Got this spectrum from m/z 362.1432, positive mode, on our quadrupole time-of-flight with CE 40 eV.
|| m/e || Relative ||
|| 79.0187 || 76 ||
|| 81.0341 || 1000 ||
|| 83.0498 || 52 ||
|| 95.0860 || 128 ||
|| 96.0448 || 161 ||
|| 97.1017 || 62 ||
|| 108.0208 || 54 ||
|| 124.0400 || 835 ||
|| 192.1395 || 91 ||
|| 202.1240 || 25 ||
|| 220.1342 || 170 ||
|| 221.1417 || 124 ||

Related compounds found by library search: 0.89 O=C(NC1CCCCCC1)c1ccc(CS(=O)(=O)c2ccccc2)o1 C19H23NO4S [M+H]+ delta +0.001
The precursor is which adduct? [M+H]+
How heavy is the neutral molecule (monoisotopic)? 361.1348
What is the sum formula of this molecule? C19H23NO4S
What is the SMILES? c1ccccc1S(=O)(=O)Cc1ccc(C(=O)NC2CCCCC2C)o1
